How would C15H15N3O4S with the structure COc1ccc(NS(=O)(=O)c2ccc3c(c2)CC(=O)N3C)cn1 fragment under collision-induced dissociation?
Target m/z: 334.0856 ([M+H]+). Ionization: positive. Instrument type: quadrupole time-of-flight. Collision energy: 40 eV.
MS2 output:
(81.045 6) "C4H5N2+"
(82.029 7)
(109.040 100) "C5H5N2O+"
(123.055 5) "C6H7N2O+"
(124.064 57) "C6H8N2O+"
(334.087 2) "C15H16N3O4S+"
